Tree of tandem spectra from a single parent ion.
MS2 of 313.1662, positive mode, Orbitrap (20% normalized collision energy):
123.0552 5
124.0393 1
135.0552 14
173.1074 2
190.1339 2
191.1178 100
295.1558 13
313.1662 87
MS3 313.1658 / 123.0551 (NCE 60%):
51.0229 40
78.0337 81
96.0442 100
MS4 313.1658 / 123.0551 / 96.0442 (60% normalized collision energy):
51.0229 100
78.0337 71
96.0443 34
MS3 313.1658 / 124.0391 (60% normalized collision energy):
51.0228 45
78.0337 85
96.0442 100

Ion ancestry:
C17H21N4O2+, minus C11H14N2O gives C6H7N2O+, minus CHN gives C5H6NO+
The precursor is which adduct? [M+H]+. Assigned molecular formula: C17H20N4O2. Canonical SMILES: O=C(NCCCCCNC(=O)c1ccccn1)c1ccccn1. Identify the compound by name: N,N'-pentane-1,5-diyldipyridine-2-carboxamide.
